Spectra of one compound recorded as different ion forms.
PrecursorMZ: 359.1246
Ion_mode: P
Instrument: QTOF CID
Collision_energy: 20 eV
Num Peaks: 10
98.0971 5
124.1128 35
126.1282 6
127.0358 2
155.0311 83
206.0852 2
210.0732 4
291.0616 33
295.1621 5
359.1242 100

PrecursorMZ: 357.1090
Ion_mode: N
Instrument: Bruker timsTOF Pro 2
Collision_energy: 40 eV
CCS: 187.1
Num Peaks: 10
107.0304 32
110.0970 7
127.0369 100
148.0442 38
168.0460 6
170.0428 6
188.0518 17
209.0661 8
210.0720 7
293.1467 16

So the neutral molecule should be 358.1173 from 359.1246 as [M+H]+; 358.1163 from 357.1090 as [M-H]-.
Question: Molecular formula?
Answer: C16H20F2N2O3S
Question: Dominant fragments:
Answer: from the [M+H]+ precursor, 291.0616 C11H13F2N2O3S+; 210.0732 C11H10F2NO+; 155.0311 C8H5F2O+
Question: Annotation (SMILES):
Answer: O=C(c1ccc(C(F)F)cc1)N1CC(S(=O)(=O)NC2CCCC2)C1
